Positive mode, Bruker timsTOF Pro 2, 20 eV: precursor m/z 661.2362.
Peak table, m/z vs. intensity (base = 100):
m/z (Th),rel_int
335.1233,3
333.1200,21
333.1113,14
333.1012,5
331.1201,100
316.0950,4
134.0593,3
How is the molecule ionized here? [2M+H]+. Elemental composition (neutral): C18H19ClN2O2. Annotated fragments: 331.1201 C18H20ClN2O2+. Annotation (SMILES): N1(C(=O)c2ccc(CN)cc2)CCOC(c2ccccc2Cl)C1.
